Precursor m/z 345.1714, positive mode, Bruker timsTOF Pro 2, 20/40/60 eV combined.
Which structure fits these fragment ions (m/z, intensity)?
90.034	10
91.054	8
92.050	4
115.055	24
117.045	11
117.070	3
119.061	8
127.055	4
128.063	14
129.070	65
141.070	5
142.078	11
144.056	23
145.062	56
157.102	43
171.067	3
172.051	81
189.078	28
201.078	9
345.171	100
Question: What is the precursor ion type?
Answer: [M+H]+
Question: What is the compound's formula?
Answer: C21H20N4O
Question: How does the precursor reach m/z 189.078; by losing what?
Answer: C12H12
Question: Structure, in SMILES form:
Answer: O=C(NCC1CC12CCc1ccccc12)c1cccc(-n2cncn2)c1
